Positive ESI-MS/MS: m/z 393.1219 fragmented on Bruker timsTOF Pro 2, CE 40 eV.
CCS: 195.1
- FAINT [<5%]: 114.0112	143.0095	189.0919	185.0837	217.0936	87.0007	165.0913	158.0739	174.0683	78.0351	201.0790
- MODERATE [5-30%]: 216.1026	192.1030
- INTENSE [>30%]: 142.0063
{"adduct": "[M+H]+", "formula": "C19H21ClN2O5", "fragments": "216.1026 C13H14NO2+, 192.1030 C11H14NO2+, 189.0919 C12H13O2+, 185.0837 C9H14ClN2+, 142.0063 C6H5ClNO+, 114.0112 C5H5ClN+", "smiles": "COc1cc2c(cc1OC)C(CC(=O)O)N(C(=O)c1cc(Cl)cn1C)CC2"}
